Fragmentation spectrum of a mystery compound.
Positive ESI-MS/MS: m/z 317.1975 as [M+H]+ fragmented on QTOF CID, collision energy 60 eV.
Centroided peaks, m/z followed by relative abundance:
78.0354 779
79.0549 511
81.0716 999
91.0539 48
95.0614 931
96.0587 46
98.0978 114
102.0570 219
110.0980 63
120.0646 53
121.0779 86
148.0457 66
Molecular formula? C17H24N4O2
Which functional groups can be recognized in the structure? amide, aniline nitrogen, pyridine
Name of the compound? 1-acetyl-N-[(1r,4r)-4-[(pyridin-2-yl)amino]cyclohexyl]azetidine-3-carboxamide
What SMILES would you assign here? C1(Nc2ccccn2)CCC(NC(=O)C2CN(C(C)=O)C2)CC1
